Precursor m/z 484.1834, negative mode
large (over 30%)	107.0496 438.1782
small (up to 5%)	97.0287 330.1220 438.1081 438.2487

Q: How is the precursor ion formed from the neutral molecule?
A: [M+HCOO]-
Q: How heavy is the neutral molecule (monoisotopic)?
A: 439.1856
Q: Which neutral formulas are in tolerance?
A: C11H29F3N9O2PS (-0.6 ppm), C22H25N5O5 (-0.8 ppm), C16H26N9O4P (+1.5 ppm), C17H34ClN5O2S2 (+2.2 ppm), C11H28ClF2N9O5 (-4.1 ppm); 72 CHNOPSFCl formulas within 5 ppm
Q: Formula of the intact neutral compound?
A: C22H25N5O5
Q: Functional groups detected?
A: alcohol, benzene ring, furan, imidazole, pyrimidine
Q: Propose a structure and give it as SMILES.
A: Cc1ccccc1OCC(O)Cn1c(NCc2ccco2)nc2c1c(=O)n(C)c(=O)n2C
Q: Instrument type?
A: Orbitrap ID-X
Q: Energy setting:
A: 20% (normalized)
